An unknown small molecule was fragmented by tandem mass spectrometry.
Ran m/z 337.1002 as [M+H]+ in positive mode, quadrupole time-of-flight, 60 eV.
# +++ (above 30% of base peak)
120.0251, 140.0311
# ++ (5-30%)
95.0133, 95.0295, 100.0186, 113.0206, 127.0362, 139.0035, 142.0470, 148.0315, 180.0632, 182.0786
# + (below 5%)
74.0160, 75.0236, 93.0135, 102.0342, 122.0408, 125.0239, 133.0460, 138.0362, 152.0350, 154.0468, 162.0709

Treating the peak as [M+H]+ leaves a neutral of 337.1002 - 1.0073 = 336.0929 Da.
Accurate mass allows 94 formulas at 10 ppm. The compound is C16H14F2N2O4 (+2.3 ppm, 10 rings plus double bonds).
Interpretation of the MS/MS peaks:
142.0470 C7H6F2N+, loss of C9H9NO4
140.0311 C7H4F2N+, loss of C9H11NO4
139.0035 C6H3O4+, loss of C10H12F2N2
113.0206 C6H3F2+, loss of C10H12N2O4
95.0295 C6H4F+, loss of C10H11FN2O4
Best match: O=C(O)c1ccc(C(=O)NC2CCN(c3c(F)cccc3F)C2)o1 [C16H14F2N2O4]
